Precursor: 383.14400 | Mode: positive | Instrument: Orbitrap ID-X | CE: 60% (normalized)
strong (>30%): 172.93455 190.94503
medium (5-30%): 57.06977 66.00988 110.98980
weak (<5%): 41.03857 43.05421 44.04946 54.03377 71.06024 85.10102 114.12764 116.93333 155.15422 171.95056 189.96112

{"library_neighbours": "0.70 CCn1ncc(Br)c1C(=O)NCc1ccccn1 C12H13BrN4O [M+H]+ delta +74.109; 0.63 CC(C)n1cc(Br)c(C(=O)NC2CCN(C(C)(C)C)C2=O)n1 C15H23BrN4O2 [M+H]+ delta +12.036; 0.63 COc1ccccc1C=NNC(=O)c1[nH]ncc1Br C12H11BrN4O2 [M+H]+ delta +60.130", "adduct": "[M+H]+", "neutral_mass": "382.1368", "formula": "C17H27BrN4O", "smiles": "c1c(Br)c(C(=O)N(CCC#N)CC(CC)CC)nn1C(C)(C)C"}
